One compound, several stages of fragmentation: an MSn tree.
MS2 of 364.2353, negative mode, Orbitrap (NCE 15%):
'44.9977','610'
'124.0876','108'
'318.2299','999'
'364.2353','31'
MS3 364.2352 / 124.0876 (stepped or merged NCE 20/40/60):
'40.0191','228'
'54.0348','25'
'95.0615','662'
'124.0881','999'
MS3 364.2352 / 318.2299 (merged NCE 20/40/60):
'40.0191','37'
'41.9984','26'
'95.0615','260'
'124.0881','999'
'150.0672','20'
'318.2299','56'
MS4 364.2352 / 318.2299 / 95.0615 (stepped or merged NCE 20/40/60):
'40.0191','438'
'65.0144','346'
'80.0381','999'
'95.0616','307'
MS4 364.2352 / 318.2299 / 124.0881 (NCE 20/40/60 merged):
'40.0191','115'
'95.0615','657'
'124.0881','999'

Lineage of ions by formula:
C18H30N5O3-, minus C12H20N2O3 gives C6H10N3-
C18H30N5O3-, minus CH2O2 gives C17H28N5O-, minus C12H21N3O gives C5H7N2-
C18H30N5O3-, minus CH2O2 gives C17H28N5O-, minus C11H18N2O gives C6H10N3-
Adduct	[M+HCOO]-
Formula	C17H29N5O
Smiles	CCc1cc(CNC(=O)NC2CCN(C3CCCC3)CC2)[nH]n1
